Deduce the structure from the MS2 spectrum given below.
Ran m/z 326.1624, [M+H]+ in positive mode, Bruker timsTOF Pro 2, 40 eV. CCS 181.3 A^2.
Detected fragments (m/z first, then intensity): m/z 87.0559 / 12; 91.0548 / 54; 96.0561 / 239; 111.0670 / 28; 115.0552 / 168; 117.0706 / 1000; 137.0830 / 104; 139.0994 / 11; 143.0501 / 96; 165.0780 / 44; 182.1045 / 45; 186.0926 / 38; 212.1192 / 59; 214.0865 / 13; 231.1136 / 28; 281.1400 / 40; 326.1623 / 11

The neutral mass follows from [M+H]+ as 326.1624 - 1.0073 = 325.1551 Da.
Accurate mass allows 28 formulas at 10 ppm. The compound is C17H19N5O2 (+3.8 ppm, 11 rings plus double bonds).
Formulas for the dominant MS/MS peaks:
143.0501 C10H7O+, loss of C7H13N5O
137.0830 C6H9N4+, loss of C11H11NO2
117.0706 C9H9+, loss of C8H11N5O2
115.0552 C9H7+, loss of C8H13N5O2
96.0561 C4H6N3+, loss of C13H14N2O2
Observed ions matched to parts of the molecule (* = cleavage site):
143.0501 *C(=O)C1Cc2ccccc2C1
137.0830 *C1Cn2c(C)nnc2CN1*
117.0706 *C1Cc2ccccc2C1
115.0552 *C1Cc2ccccc2C1
It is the C17H19N5O2 compound drawn as Cc1nnc2n1CC(C(N)=O)N(C(=O)C1Cc3ccccc3C1)C2.
